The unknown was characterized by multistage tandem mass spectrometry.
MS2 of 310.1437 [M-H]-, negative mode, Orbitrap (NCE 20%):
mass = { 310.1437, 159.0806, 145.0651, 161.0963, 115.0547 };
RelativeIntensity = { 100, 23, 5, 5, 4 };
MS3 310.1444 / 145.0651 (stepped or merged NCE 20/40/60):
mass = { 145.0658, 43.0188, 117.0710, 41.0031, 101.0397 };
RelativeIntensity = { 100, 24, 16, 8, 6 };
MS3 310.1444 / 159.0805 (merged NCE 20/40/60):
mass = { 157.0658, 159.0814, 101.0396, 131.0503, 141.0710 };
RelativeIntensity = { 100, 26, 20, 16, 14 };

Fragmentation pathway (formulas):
C19H20NO3-, minus C9H11NO2 gives C10H9O-
C19H20NO3-, minus C8H9NO2 gives C11H11O-
FORMULA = C19H21NO3
NAME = N-(3-methoxyphenyl)-4-phenyloxane-4-carboxamide
SMILES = COc1cccc(NC(=O)C2(c3ccccc3)CCOCC2)c1
